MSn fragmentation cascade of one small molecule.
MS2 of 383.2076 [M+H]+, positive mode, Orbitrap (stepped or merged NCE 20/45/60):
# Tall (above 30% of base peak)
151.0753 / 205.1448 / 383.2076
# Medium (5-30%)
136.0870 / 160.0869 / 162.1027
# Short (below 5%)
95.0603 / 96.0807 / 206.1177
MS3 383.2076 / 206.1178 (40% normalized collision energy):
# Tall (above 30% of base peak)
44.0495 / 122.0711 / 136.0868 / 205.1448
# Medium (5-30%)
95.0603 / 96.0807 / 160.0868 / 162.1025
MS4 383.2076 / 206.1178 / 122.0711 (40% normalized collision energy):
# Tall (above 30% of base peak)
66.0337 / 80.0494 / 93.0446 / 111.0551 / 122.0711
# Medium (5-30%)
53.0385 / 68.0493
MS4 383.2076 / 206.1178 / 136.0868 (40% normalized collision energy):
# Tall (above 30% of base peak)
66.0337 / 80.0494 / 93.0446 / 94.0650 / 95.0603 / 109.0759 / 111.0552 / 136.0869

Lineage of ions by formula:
C21H27N4O3+, minus C9H11N3O gives C12H16NO2+
{"formula": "C21H26N4O3", "smiles": "COc1ccc(CC(=O)N2CC3CN(c4nccc(C)n4)CC3C2)cc1OC"}
